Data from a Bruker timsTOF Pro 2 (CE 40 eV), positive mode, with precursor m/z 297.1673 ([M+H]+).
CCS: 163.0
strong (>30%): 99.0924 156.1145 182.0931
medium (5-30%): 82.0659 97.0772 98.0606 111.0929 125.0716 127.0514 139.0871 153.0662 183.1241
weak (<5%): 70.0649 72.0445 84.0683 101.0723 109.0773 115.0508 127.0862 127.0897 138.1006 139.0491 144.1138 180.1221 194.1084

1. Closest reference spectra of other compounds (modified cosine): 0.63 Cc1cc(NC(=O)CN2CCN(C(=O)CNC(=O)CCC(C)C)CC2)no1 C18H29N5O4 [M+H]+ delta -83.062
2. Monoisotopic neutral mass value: 296.1597
3. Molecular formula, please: C12H20N6O3
4. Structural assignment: CNC(=O)NCC(=O)N1CCN(Cc2noc(C)n2)CC1
